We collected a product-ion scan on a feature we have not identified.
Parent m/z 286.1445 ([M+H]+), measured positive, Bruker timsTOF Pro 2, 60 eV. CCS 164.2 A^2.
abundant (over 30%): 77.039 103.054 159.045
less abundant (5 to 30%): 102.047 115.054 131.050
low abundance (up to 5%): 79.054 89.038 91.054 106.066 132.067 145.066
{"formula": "C17H19NO3", "smiles": "Cc1c(C(=O)N2CCCC3COCC32)oc2ccccc12"}
